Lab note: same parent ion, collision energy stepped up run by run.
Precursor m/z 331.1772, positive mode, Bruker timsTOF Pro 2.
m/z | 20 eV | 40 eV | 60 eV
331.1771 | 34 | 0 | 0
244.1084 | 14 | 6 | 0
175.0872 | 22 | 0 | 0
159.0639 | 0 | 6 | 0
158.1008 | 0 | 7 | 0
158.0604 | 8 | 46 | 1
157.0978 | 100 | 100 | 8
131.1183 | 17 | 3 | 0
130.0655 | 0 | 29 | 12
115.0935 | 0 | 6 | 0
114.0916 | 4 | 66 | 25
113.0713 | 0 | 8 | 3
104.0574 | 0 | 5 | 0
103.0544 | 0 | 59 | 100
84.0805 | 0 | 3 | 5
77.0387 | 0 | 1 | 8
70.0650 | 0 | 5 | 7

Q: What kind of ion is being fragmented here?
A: [M+H]+
Q: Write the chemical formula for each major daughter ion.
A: 244.1084 C13H14N3O2+, 175.0872 C10H11N2O+, 158.0604 C10H8NO+, 157.0978 C7H13N2O2+, 131.1183 C6H15N2O+, 130.0655 C9H8N+, 114.0916 C6H12NO+
Q: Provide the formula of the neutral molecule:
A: C17H22N4O3
Q: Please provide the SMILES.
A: C(CNC(=O)NCc1coc(-c2ccccc2)n1)N1CCOCC1
